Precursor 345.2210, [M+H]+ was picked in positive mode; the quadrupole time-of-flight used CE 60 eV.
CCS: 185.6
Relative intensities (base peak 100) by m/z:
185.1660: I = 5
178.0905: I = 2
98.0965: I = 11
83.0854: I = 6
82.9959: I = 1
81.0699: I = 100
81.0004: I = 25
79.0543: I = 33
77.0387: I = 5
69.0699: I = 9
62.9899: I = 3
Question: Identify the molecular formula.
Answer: C17H32N2O3S
Question: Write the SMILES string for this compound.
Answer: CC1(C)CCCC(CNC(=O)NC2CCCC(S(C)(=O)=O)C2)C1
